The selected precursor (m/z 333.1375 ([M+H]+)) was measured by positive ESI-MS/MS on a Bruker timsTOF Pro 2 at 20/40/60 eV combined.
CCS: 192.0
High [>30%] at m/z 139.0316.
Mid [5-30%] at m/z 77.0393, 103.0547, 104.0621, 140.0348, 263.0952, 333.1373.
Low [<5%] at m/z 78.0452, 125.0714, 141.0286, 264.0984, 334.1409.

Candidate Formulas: C10H19F3N4O5 (-1.6 ppm), C14H14F2N8 (-2.2 ppm), C18H21ClN2O2 (+3.2 ppm), C13H27ClFO4P (-5.2 ppm); 65 CHNOPSFCl formulas within 10 ppm
Formula: C18H21ClN2O2
Precursor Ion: C18H22ClN2O2+
Diagnostic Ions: 77.0393 = phenyl
Rdbe: 9
Smiles: Cc1ccc(CNCc2ccnc(OC3CCOC3)c2)cc1Cl
